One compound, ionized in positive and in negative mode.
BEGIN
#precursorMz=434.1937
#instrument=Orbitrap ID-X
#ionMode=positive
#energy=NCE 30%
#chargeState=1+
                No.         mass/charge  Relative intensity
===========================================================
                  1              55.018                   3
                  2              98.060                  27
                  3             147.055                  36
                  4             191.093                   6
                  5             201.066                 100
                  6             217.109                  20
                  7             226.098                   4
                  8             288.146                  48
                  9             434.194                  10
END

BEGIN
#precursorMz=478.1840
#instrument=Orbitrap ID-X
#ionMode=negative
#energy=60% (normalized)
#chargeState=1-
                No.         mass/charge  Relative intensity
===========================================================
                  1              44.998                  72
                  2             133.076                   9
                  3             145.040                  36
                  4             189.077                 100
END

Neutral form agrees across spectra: 433.1864 from 434.1937 as [M+H]+; 433.1858 from 478.1840 as [M+HCOO]-.
FORMULA: C22H23N7O3
FRAGMENTS: from the [M+H]+ precursor, 288.146 C14H18N5O2+, 217.109 C11H13N4O+, 201.066 C11H9N2O2+, 147.055 C8H7N2O+, 98.060 C5H8NO+
SMILES: Cc1cc(C)n(-c2ccc(=O)n(CCNC(=O)CCn3cnc4ccccc4c3=O)n2)n1
